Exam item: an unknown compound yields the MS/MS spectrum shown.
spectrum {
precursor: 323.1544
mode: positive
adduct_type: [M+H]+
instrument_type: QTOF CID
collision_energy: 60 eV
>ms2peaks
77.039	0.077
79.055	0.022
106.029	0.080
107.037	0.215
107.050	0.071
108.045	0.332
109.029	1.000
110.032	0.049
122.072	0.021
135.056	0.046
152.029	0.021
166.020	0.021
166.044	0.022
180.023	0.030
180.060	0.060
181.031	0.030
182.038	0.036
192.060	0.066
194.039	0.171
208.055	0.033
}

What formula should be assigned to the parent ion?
C15H23N4O2S+
Interpreted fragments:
208.055 C9H10N3OS+; 194.039 C8H8N3OS+; 192.060 C9H10N3S+; 182.038 C7H8N3OS+; 180.060 C8H10N3S+
Label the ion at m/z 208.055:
C9H10N3OS+
Formula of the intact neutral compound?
C15H22N4O2S
Functional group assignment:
amide, thioether, furan
Resolved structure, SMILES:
CCn1c(SCC(=O)NC(C)(C)C)nnc1-c1ccoc1C
